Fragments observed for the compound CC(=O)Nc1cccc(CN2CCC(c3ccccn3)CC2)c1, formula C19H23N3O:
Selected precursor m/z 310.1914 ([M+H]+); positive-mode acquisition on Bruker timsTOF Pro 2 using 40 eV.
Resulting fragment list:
(148.076 1000)
(106.066 554)
(146.097 133)
(161.108 79)
(308.176 51)
(79.055 45)
(107.050 44)
(310.192 28)
(132.081 22)
(118.065 20)
Ion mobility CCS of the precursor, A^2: 172.3
